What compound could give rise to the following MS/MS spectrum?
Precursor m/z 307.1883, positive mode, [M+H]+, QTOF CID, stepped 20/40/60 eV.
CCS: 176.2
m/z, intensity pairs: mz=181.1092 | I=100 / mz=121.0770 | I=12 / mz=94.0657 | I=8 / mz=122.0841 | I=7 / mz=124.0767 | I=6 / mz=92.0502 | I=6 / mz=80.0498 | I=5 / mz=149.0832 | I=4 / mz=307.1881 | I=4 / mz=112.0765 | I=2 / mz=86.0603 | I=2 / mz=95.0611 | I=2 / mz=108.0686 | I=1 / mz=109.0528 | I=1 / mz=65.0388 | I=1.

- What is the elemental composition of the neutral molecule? C14H22N6O2
- What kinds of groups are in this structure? methoxy; tertiary amine; pyrrolidine
- Structure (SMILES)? COC1CN(Cc2nc(CC(C)C)no2)CC1c1c[nH]nn1
